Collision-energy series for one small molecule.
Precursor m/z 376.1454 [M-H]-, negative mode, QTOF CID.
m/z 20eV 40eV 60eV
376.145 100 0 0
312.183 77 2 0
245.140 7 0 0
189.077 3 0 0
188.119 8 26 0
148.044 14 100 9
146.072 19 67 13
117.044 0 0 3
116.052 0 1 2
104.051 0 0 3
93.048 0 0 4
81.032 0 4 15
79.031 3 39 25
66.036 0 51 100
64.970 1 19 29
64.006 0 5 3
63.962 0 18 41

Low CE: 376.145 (C17H22N5O3S-) most intense. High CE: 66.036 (C4H4N-) most intense.
Fragment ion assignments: 148.044 C5H10NO2S-, 146.072 C8H8N3-, 79.031 C4H3N2-, 66.036 C4H4N-, 64.970 HO2S-, 63.962 O2S-. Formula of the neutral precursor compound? C17H23N5O3S. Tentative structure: Cn1ncc(C(=O)N2CC(S(=O)(=O)NC3CCCC3)C2)c1-n1cccc1.
